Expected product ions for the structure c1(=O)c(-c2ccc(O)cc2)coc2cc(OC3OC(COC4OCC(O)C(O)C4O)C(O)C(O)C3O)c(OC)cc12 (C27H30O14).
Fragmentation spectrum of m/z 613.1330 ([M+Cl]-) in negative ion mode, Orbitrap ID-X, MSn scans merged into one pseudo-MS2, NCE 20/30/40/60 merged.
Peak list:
30-100% at m/z 240.0426 [C14H8O4-] / 268.0375 [C15H8O5-] / 283.0612 [C16H11O5-].
5-30% at m/z 184.0528 / 196.0528 / 211.0399 / 239.0348 [C14H7O4-].
0-5% at m/z 183.0450 / 267.0297 [C15H7O5-].
